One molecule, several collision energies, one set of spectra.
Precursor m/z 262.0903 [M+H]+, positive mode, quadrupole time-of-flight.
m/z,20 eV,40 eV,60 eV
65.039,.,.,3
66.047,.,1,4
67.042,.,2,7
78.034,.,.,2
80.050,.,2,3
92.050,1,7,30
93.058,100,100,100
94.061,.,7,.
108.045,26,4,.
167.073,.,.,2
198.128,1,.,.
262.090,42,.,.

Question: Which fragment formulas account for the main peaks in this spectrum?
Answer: 93.058 C6H7N+, 92.050 C6H6N+
Question: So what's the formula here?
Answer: C14H15NO2S
Question: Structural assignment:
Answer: c1(C)ccc(C)c(S(=O)(=O)Cc2ccncc2)c1
Question: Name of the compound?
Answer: 4-[(2,5-dimethylbenzenesulfonyl)methyl]pyridine
